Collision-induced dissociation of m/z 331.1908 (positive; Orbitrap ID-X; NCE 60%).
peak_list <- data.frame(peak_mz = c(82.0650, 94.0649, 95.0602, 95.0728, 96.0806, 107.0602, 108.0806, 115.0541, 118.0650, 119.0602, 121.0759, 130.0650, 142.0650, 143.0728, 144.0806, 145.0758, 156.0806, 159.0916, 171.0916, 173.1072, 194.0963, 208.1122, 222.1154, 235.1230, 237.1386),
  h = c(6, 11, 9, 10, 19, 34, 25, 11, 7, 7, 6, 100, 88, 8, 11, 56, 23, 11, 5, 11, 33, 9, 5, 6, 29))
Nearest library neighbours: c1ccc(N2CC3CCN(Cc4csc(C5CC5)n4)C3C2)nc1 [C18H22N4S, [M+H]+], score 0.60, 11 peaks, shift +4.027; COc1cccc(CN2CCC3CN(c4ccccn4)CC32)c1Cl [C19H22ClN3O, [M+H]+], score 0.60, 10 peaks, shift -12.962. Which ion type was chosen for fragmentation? [M+H]+. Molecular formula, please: C21H22N4. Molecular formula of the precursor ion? C21H23N4+. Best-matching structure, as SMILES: c1ccc(N2CC3CCN(Cc4ccnc5ccccc45)C3C2)nc1.
